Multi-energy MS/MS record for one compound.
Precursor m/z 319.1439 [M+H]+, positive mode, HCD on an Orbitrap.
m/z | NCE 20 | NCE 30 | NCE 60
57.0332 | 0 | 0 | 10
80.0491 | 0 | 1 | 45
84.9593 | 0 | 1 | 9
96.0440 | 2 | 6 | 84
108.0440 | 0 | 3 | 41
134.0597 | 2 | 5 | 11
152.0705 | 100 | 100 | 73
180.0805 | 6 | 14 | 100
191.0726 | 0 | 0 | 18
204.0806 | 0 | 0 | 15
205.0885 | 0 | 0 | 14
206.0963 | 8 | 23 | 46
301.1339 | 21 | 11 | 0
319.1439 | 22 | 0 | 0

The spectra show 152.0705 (C8H10NO2+) as the strongest signal at low energy, with 180.0805 (C13H10N+) taking its place at high energy.
Q: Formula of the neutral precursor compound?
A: C20H18N2O2
Q: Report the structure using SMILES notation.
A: OC(COc1ccccn1)Cn1c2ccccc2c2ccccc21
